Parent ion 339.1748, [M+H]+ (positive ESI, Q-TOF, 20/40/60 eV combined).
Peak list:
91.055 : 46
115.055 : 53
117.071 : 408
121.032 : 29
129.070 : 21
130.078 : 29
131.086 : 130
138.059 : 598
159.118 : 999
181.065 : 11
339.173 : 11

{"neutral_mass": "338.1664", "diagnostic_ions": "91.055 = benzyl/tropylium", "formula": "C17H26N2O3S", "groups": "urea, benzene ring", "smiles": "CCS(=O)(=O)CCNC(=O)NC(C)c1ccc2c(c1)CCCC2"}
